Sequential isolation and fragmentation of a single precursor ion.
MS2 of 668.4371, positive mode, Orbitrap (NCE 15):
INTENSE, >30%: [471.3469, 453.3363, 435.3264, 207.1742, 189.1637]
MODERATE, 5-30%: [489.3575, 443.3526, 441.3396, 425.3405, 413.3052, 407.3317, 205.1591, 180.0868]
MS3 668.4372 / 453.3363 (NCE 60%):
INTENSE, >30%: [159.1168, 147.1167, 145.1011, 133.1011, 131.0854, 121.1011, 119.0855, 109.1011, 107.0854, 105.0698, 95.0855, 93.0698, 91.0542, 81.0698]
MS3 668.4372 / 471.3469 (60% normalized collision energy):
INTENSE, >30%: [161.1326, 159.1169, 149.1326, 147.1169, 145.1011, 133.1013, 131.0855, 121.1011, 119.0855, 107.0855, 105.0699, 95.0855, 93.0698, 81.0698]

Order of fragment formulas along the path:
C36H62NO10+, minus C6H17NO7 gives C30H45O3+
C36H62NO10+, minus C6H15NO6 gives C30H47O4+
{"adduct": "[M+NH4]+", "formula": "C36H58O10", "smiles": "CC1CCC2(C(=O)OC3OC(CO)C(O)C(O)C3O)CCC3(C)C(=CCC4C5(C)CCC(O)C(C)(CO)C5CCC43C)C2C1(C)O", "name": "Pedunculoside", "main_family": "Aquifoliaceae"}
